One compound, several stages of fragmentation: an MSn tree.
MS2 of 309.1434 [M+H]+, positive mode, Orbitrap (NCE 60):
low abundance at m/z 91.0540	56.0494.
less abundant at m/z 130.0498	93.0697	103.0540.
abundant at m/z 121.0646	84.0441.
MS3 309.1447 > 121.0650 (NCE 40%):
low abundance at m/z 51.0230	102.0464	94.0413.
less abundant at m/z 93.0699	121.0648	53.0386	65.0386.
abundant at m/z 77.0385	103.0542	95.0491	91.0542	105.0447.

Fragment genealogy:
C15H21N2O5+ -(C7H12N2O4)-> C8H9O+
Neutral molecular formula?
C15H20N2O5
Proposed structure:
CC(=O)NC(CCC(=O)O)C(=O)NCCc1ccc(O)cc1
